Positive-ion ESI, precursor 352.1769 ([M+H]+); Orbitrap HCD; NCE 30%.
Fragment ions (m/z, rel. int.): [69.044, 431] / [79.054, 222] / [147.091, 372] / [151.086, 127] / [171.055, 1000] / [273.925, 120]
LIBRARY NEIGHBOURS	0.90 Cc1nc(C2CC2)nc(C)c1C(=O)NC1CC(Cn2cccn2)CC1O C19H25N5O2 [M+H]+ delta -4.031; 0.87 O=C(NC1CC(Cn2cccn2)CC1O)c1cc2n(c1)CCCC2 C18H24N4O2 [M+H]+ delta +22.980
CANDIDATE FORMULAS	C19H21N5O2 (+0.3 ppm), C11H23ClFN9O (-0.5 ppm), C13H26ClF4N3O (-1.2 ppm), C17H26N3O3P (-4.4 ppm), C18H26ClN3O2 (-4.9 ppm); 21 CHNOPSFCl formulas within 5 ppm
FORMULA	C19H21N5O2
PRECURSOR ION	C19H22N5O2+
FRAGMENTS	171.055 C10H7N2O+, 147.091 C9H11N2+, 69.044 C3H5N2+
RDBE	12
SMILES	O=C(NC1CC(Cn2cccn2)CC1O)c1cccc(-c2ccn[nH]2)c1
NAME	rac-N-[(1R,2R)-2-hydroxy-4-[(1H-pyrazol-1-yl)methyl]cyclopentyl]-3-(1H-pyrazol-3-yl)benzamide
